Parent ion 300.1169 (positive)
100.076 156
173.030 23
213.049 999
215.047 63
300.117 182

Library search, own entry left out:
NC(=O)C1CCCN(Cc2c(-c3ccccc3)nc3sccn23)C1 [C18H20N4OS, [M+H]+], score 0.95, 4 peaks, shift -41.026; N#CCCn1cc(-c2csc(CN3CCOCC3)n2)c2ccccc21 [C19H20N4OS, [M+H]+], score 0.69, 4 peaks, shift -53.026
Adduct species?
[M+H]+
Calculate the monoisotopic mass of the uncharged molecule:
299.1092
Write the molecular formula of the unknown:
C16H17N3OS
Key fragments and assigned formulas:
213.049 C12H9N2S+, 100.076 C5H10NO+
Are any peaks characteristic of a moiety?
100.076 = methylene-morpholinium
Structure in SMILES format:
c1ccc2c(-c3csc(CN4CCOCC4)n3)c[nH]c2c1
Molecule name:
3-{2-[(morpholin-4-yl)methyl]-1,3-thiazol-4-yl}-1H-indole
Instrument:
Bruker timsTOF Pro 2
Collision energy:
20 eV
CCS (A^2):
170.4
